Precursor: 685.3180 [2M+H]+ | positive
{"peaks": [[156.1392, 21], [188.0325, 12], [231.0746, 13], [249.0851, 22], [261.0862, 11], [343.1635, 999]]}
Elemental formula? C17H21F3N2O2. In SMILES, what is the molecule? O=C(Cc1cnccc1C(F)(F)F)N1CCOC2(CCCCC2)C1. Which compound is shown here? 1-{1-oxa-4-azaspiro[5.5]undecan-4-yl}-2-[4-(trifluoromethyl)pyridin-3-yl]ethan-1-one. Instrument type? Bruker timsTOF Pro 2. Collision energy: stepped 20/40/60 eV. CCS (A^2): 256.4.
